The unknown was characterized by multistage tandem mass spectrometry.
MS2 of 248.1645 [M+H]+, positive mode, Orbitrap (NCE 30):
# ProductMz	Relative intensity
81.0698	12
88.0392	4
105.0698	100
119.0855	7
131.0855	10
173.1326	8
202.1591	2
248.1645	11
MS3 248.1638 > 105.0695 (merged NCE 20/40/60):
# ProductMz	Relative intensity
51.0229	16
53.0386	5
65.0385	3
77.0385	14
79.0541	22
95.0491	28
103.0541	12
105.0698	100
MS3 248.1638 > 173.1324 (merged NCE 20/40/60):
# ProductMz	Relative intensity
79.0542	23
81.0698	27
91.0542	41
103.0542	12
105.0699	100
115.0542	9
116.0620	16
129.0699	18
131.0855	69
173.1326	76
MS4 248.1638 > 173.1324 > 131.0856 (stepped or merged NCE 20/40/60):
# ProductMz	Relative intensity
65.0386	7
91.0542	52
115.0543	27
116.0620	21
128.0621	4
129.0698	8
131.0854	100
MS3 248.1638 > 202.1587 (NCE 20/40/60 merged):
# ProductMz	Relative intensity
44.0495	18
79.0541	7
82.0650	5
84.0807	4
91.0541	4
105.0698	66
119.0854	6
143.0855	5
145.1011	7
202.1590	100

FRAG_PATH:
C15H22NO2+ -(C7H13NO2)-> C8H9+
C15H22NO2+ -(C2H5NO2)-> C13H17+ -(C3H6)-> C10H11+
C15H22NO2+ -(CH2O2)-> C14H20N+
{"formula": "C15H21NO2", "smiles": "Cc1ccc(C2C(C)CCCN2CC(=O)O)cc1"}
